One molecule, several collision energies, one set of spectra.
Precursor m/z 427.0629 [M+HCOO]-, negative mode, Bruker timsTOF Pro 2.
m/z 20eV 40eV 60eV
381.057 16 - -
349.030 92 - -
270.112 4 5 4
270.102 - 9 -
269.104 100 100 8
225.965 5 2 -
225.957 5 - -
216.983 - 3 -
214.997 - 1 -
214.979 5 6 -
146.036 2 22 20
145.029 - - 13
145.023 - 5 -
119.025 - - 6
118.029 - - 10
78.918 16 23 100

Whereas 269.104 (C14H13N4O2-) is the most intense fragment under gentle conditions, 78.918 (Br-) prevails under harsh ones.
What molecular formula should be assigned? C15H19BrN4O3. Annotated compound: 1-[(5-bromo-2-methoxypyridin-3-yl)methyl]-3-[(3-ethyl-5-methyl-1,2-oxazol-4-yl)methyl]urea. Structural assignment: CCc1noc(C)c1CNC(=O)NCc1cc(Br)cnc1OC.
